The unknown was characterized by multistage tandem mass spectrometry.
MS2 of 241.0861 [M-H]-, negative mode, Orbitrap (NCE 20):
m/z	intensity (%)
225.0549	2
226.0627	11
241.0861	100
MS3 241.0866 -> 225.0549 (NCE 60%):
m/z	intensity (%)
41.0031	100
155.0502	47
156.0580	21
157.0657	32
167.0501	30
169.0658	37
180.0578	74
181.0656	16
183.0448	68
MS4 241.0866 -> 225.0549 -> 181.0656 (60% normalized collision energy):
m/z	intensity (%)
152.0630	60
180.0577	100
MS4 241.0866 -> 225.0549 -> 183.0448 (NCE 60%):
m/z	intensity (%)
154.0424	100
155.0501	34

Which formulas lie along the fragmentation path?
C15H13O3- -(CH4)-> C14H9O3- -(CO2)-> C13H9O-
C15H13O3- -(CH4)-> C14H9O3- -(C2H2O)-> C12H7O2-
1. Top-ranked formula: C15H14O3
2. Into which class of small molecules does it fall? Phenylpropanoids and polyketides > Stilbenes
3. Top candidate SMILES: COc1cc(O)cc(C=Cc2cccc(O)c2)c1
4. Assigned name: Thunalbene
5. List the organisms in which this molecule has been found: Pholidota chinensis
